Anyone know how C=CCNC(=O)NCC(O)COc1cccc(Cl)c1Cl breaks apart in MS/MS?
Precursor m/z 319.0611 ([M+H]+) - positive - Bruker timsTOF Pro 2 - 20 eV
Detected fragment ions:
m/z          相対強度         帰属
74.060       4            C3H8NO+
157.097      6            C7H13N2O2+
200.987      5            C9H7Cl2O+
218.014      8            C9H10Cl2NO+
236.025      100          C9H12Cl2NO2+
301.052      2            C13H15Cl2N2O2+
319.062      3            C13H17Cl2N2O3+
